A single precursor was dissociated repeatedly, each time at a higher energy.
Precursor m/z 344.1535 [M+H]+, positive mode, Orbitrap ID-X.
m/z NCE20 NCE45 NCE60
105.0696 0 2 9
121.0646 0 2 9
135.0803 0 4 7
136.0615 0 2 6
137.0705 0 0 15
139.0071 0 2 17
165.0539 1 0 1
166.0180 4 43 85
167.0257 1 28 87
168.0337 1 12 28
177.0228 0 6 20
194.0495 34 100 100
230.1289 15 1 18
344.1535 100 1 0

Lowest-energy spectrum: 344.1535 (C17H22N5OS+) on top. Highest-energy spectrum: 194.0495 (C7H8N5S+) on top.
1. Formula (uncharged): C17H21N5OS
2. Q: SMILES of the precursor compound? Cc1ccc(C(C)C)c(OCCSc2nc3ncnc(N)c3[nH]2)c1
